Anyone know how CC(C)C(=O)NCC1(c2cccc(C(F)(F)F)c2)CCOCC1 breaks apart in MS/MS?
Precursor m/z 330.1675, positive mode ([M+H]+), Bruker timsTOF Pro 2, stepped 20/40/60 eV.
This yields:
strong (>30%): 159.0431 260.1266 [C13H17F3NO+] 310.1626 [C17H22F2NO2+] 330.1685 [C17H23F3NO2+]
medium (5-30%): 197.0585 [C11H8F3+] 199.0738 [C11H10F3+] 225.0897 [C13H12F3+] 243.1000 [C13H14F3O+]
CCS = 172.9
